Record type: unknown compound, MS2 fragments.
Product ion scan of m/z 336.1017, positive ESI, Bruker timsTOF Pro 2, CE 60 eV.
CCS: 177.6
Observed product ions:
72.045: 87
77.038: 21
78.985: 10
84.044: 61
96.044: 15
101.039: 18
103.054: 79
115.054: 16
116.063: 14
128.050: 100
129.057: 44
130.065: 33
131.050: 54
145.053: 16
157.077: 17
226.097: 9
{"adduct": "[M+H]+", "formula": "C15H17N3O4S", "smiles": "CS(=O)(=O)N1CCOC(c2nnc(C=Cc3ccccc3)o2)C1"}
